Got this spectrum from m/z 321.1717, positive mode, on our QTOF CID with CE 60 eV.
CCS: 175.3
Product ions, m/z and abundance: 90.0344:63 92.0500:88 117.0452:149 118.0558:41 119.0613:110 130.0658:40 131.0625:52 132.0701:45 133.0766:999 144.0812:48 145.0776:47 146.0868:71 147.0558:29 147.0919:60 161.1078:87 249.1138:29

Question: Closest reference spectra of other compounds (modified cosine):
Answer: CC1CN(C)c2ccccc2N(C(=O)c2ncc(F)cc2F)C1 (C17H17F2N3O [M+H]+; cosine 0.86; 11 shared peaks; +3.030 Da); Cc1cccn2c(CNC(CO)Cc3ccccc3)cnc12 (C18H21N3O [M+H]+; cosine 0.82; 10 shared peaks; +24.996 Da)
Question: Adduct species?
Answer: [M+H]+
Question: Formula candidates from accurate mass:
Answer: C19H20N4O (+2.2 ppm), C11H21F5N4O (+2.7 ppm), C18H25ClN2O (-3.5 ppm); 30 CHNOPSFCl formulas within 10 ppm
Question: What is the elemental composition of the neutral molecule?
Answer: C19H20N4O
Question: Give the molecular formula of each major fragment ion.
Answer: 161.1078 C10H13N2+, 147.0919 C9H11N2+, 133.0766 C8H9N2+, 131.0625 C8H7N2+, 119.0613 C7H7N2+, 117.0452 C7H5N2+, 92.0500 C6H6N+, 90.0344 C6H4N+
Question: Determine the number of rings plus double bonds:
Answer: 12
Question: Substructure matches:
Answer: amide; aniline nitrogen; nitrile; benzene ring; pyridine
Question: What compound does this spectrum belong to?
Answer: 6-(2,5-dimethyl-2,3,4,5-tetrahydro-1H-1,5-benzodiazepine-1-carbonyl)-2-methylpyridine-3-carbonitrile
Question: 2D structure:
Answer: Cc1nc(C(=O)N2c3ccccc3N(C)CCC2C)ccc1C#N
